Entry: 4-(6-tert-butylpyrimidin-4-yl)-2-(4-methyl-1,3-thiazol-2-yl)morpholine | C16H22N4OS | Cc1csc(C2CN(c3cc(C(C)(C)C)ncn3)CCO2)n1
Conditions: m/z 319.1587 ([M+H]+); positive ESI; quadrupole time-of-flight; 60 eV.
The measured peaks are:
303.1276 <74>
289.1117 <23>
259.1020 <11>
232.0906 <28>
220.1450 <17>
218.0751 <11>
204.1135 <100>
190.0977 <46>
176.1186 <24>
176.0821 <9>
164.1183 <38>
162.1029 <63>
148.0874 <80>
135.0921 <16>
134.0723 <47>
126.0378 <10>
124.0219 <15>
121.0765 <17>
121.0637 <9>
CCS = 175.1
